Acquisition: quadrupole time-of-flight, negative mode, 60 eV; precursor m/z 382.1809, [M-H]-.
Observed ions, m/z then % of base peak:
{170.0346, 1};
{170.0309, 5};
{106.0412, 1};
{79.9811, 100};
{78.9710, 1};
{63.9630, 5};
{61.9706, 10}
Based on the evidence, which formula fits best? C18H29N3O4S. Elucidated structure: N1(C(CNC(=O)c2cc(S(N)(=O)=O)ccc2C)CC(C)C)CCOCC1. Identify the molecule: 2-methyl-N-[4-methyl-2-(morpholin-4-yl)pentyl]-5-sulfamoylbenzamide.
